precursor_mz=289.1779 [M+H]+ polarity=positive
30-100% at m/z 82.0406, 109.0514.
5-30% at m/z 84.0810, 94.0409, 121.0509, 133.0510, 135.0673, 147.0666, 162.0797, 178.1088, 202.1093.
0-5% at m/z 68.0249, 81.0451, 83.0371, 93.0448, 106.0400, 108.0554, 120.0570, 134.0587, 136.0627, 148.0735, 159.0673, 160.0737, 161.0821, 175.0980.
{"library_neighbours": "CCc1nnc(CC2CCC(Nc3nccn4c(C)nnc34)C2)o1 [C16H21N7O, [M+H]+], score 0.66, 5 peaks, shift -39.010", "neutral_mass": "288.1699", "formula": "C14H20N6O", "fragments": "202.1093 C10H12N5+, 178.1088 C8H12N5+, 147.0666 C7H7N4+, 121.0509 C5H5N4+, 84.0810 C5H10N+", "smiles": "CC(C)c1nnc2c(NC3CCC(=O)NC3C)nccn12", "name": "6-methyl-5-{[3-(propan-2-yl)-[1,2,4]triazolo[4,3-a]pyrazin-8-yl]amino}piperidin-2-one", "instrument": "Bruker timsTOF Pro 2", "collision_energy": "60 eV", "ccs": "176.1"}
